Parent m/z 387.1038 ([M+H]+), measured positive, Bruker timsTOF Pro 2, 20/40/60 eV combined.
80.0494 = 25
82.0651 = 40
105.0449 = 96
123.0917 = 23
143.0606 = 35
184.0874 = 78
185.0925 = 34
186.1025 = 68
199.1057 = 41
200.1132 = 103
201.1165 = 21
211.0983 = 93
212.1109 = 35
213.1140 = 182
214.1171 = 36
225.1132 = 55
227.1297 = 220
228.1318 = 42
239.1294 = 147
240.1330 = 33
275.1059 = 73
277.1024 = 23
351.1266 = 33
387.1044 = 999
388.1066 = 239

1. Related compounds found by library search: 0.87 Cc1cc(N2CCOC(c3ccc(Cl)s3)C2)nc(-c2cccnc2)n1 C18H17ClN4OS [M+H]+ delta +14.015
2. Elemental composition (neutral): C19H19ClN4OS
3. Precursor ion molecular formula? C19H20ClN4OS+
4. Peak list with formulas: 239.1294 C14H15N4+; 227.1297 C13H15N4+; 213.1140 C12H13N4+
5. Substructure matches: pyridine; morpholine; thiophene; pyrimidine; aryl chloride
6. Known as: 2-(5-chlorothiophen-2-yl)-4-[5,6-dimethyl-2-(pyridin-3-yl)pyrimidin-4-yl]morpholine
7. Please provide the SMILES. N1(c2nc(-c3cccnc3)nc(C)c2C)CCOC(c2ccc(Cl)s2)C1
